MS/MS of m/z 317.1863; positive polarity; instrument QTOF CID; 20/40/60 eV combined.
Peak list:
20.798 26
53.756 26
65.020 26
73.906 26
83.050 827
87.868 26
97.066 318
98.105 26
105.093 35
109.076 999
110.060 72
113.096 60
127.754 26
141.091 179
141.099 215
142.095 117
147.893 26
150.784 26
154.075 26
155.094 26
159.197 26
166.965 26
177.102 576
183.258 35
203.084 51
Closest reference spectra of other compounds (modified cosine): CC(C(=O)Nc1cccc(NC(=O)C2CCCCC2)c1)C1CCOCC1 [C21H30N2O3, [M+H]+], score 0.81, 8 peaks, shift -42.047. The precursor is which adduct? [M+H]+. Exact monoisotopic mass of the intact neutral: 316.1787. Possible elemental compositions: C18H24N2O3 (+1.0 ppm), C13H27F3N2OS (-1.9 ppm), C16H29O4P (-4.2 ppm), C18H27ClF2 (+6.6 ppm); 24 CHNOPSFCl formulas within 10 ppm. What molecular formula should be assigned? C18H24N2O3. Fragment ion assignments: 177.102 C10H13N2O+; 141.091 C8H13O2+; 109.076 C6H9N2+; 97.066 C6H9O+; 83.050 C5H7O+. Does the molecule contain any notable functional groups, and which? amide; benzene ring. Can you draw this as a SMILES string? CC(C(=O)Nc1cccc(NC(=O)C2CC2)c1)C1CCOCC1.
